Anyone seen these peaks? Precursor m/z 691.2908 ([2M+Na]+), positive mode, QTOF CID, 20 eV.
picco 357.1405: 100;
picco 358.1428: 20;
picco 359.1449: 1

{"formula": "C15H21F3N2O3"}
